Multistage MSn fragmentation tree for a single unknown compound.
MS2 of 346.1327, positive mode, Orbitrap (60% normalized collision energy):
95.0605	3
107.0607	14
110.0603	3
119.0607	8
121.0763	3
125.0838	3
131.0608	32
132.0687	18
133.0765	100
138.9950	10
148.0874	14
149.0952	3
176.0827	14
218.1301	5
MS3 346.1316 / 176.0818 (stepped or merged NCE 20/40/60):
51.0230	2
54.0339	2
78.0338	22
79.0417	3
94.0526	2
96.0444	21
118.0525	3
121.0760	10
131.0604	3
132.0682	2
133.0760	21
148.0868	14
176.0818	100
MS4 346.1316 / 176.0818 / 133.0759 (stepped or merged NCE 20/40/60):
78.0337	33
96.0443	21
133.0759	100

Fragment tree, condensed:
C18H21ClN3O2+, minus C9H11ClO gives C9H10N3O+, minus CHNO gives C8H9N2+
adduct	[M+H]+
formula	C18H20ClN3O2
name	2-(4-chlorophenoxy)-2-methyl-N-[1-(pyridin-2-yl)azetidin-3-yl]propanamide
smiles	CC(C)(Oc1ccc(Cl)cc1)C(=O)NC1CN(c2ccccn2)C1
